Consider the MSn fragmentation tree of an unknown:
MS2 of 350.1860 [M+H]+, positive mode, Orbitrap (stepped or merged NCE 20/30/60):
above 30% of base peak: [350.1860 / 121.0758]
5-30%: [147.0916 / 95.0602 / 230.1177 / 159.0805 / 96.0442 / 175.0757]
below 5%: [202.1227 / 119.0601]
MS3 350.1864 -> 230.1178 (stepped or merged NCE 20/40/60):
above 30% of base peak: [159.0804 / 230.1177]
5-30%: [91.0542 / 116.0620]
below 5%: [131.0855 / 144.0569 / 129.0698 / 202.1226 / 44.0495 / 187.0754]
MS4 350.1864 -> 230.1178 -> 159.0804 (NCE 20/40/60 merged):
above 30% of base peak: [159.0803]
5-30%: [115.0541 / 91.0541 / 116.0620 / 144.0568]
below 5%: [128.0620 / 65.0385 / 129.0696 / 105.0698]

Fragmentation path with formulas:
C21H24N3O2+ -(C7H8N2)-> C14H16NO2+ -(C3H5NO)-> C11H11O+
FORMULA: C21H23N3O2
CLASS: Organoheterocyclic compounds > Diazinanes
NAME: 5,7-dimethyl-4-{[4-(pyridin-2-yl)piperazin-1-yl]methyl}-2H-chromen-2-one
SMILES: c1(C)cc(C)cc2oc(=O)cc(CN3CCN(c4ccccn4)CC3)c12
